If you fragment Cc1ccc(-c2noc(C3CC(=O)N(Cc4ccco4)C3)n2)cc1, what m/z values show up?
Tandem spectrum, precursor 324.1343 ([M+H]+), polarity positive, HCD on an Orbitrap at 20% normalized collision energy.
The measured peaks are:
w (≤ 5 %)	324.1324	228.1129	213.1018	133.0756	124.0388	96.0439
m (5–30 %)	227.0813
s (> 30 %)	256.1078	81.0331
